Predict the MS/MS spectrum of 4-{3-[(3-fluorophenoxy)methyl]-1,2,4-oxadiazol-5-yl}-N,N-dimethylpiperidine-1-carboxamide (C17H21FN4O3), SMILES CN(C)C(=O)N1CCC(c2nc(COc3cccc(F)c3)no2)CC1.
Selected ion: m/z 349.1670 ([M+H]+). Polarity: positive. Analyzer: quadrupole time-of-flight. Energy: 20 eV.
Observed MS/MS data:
72.045 20 C3H6NO+
84.081 8 C5H10N+
112.076 72 C6H10NO+
150.036 43
167.062 3 C8H8FN2O+
167.082 4
183.114 3
193.041 19 C9H6FN2O2+
236.110 5
261.104 12 C14H14FN2O2+
304.110 100 C15H15FN3O3+
349.168 58 C17H22FN4O3+
CCS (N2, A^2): 176.6
